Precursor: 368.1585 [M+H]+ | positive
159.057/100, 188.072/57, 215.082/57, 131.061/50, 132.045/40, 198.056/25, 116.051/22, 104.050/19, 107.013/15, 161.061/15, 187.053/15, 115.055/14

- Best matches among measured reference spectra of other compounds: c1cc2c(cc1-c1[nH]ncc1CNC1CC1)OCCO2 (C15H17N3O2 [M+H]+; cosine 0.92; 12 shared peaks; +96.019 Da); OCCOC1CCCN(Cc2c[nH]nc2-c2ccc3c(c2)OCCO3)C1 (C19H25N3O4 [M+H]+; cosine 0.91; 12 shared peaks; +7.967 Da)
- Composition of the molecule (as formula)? C18H20F3N3O2
- Major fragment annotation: 215.082 C12H11N2O2+, 198.056 C12H8NO2+, 107.013 C6H3O2+
- Moieties: tertiary amine; benzene ring; piperidine; pyrazole; trifluoromethyl
- Structure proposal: FC(F)(F)C1CCCN(Cc2c[nH]nc2-c2ccc3c(c2)OCCO3)C1
- Instrument: Bruker timsTOF Pro 2
- Energy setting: 60 eV
- Collision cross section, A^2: 176.1
